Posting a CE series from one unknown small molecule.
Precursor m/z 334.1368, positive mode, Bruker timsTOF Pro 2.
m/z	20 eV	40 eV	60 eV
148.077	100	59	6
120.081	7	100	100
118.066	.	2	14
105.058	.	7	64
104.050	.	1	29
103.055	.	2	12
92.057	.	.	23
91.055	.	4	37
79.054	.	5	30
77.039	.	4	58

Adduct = [M+H]+
Fragments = 120.081 C8H10N+, 118.066 C8H8N+, 103.055 C8H7+, 79.054 C6H7+, 77.039 C6H5+
Formula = C17H17F2N3O2
Smiles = CC(=O)Nc1cc(F)c(F)cc1NC(=O)c1cccc(N(C)C)c1
